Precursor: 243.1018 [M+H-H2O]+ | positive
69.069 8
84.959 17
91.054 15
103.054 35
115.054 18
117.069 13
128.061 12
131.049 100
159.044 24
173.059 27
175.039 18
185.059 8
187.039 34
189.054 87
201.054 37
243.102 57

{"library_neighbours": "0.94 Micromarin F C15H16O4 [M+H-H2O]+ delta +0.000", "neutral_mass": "260.1049", "formula": "C15H16O4", "diagnostic_ions": "91.054 = benzyl/tropylium", "rdbe": "8", "np_class": "Shikimates and Phenylpropanoids; Coumarins", "smiles": "C1(C)(C)OC1Cc1c(OC)ccc2ccc(=O)oc12", "name": "Meranzin", "reported_from": "Murraya gleniei, Murraya paniculata, Murraya exotica, Citrus wilsonii, among others", "instrument": "Orbitrap ID-X", "collision_energy": "NCE 20/30/60 merged"}
